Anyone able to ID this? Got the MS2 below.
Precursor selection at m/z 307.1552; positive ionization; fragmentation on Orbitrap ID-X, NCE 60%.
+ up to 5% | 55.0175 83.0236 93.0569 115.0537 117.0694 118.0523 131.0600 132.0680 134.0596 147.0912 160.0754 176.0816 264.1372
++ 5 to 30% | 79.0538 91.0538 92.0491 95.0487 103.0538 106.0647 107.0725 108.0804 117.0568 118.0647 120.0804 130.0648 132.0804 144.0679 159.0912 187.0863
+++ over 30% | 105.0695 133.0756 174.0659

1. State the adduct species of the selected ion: [M+H]+
2. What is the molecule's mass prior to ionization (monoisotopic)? 306.1481
3. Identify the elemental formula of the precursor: C18H19N4O+
4. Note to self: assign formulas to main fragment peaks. 106.0647 C7H8N+; 105.0695 C8H9+; 103.0538 C8H7+; 92.0491 C6H6N+; 79.0538 C6H7+
5. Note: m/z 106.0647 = C7H8N+
6. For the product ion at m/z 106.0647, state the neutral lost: C11H11N3O
7. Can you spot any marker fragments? 91.0538 = benzyl/tropylium
8. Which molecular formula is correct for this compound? C18H18N4O
9. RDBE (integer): 12
10. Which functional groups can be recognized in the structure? aniline nitrogen; benzene ring
11. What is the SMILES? c1(N(C)c2ccccc2)nc(=O)c(Cc2ccc(C)cc2)n[nH]1
